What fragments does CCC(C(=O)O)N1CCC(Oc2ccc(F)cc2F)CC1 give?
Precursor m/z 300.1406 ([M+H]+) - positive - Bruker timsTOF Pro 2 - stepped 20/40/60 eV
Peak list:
strong (>30%): 110.0968 [C7H12N+] 254.1354 [C14H18F2NO+] 300.1412 [C15H20F2NO3+]
medium (5-30%): 84.0808 [C5H10N+] 96.0808 [C6H10N+] 124.1125 [C8H14N+] 125.1197 [C8H15N+] 126.1280 [C8H16N+]
CCS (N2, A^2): 167.3
